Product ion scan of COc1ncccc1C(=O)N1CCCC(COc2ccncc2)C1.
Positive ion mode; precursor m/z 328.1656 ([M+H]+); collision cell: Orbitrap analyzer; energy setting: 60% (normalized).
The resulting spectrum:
S > 30 %:
136.039 [C7H6NO2+]
M 5–30 %:
154.049; 80.049 [C5H6N+]
W ≤ 5 %:
96.044 [C5H6NO+]; 78.033 [C5H4N+]
